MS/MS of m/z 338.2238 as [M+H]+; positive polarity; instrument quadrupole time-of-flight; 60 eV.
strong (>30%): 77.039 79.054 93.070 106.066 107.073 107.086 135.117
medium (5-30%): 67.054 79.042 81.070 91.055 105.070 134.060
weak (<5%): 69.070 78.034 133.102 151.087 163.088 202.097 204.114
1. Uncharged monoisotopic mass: 337.2154
2. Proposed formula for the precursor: C21H28N3O+
3. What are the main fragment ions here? 135.117 C10H15+, 106.066 C7H8N+, 93.070 C7H9+
4. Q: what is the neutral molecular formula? C21H27N3O
5. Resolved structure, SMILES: CC(C(=O)N(CCC#N)C12CC3CC(CC(C3)C1)C2)c1cccnc1
6. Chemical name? N-(adamantan-1-yl)-N-(2-cyanoethyl)-2-(pyridin-3-yl)propanamide
